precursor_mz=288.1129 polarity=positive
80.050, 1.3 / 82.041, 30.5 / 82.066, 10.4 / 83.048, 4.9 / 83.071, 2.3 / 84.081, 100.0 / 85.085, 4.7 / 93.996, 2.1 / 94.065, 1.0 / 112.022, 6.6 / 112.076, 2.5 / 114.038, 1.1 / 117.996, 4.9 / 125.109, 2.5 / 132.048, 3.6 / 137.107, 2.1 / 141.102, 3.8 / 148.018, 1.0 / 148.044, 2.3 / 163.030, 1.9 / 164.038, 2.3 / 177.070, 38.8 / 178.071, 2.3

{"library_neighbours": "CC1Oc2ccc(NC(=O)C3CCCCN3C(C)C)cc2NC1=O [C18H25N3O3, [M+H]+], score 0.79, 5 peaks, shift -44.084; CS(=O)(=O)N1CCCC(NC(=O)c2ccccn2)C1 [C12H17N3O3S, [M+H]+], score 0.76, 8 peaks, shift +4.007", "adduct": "[M+H]+", "neutral_mass": "287.1052", "formula": "C10H17N5O3S", "diagnostic_ions": "84.081 = tetrahydropyridinium (piperidine type)", "smiles": "CNC(=O)C1CCCCN1S(=O)(=O)c1cnnn1C", "instrument": "Bruker timsTOF Pro 2", "collision_energy": "40 eV", "ccs": "160.7"}
